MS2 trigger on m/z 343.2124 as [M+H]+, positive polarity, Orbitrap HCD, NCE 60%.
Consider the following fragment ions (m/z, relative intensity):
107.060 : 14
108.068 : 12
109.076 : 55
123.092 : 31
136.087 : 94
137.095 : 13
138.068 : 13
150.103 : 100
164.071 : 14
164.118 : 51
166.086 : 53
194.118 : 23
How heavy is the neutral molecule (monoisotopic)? 342.2056
Which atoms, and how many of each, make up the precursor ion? C19H27N4O2+
Formula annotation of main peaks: 166.086 C9H12NO2+; 164.118 C9H14N3+; 150.103 C8H12N3+; 136.087 C7H10N3+; 109.076 C6H9N2+
What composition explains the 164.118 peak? C9H14N3+
Loss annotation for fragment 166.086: C10H15N3
Which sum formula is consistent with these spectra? C19H26N4O2
From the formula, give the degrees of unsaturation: 9
Which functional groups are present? methoxy; aniline nitrogen; benzene ring; pyrimidine
Structure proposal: COc1cc(OC)cc(N2CCCN(c3cc(C)nc(C)n3)CC2)c1
